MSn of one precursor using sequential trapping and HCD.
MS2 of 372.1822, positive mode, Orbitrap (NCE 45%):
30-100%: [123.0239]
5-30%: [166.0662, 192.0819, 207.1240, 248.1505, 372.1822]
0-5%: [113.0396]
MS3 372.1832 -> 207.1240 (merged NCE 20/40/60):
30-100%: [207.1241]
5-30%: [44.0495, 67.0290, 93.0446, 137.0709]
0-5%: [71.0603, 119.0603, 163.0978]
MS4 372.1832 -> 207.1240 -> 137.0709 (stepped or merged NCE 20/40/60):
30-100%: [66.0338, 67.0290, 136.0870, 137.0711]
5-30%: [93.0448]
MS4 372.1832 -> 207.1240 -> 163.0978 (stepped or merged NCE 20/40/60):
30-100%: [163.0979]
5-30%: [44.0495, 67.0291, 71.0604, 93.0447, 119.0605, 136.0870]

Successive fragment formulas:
C19H23FN5O2+ -(C9H8FNO)-> C10H15N4O+ -(C2H4O)-> C8H11N4+
- which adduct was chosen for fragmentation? [M+H]+
- Anyone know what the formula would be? C19H22FN5O2
- Which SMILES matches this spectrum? O=C(c1cccc(F)c1)N1CCN(c2cc(N3CCOCC3)ncn2)CC1
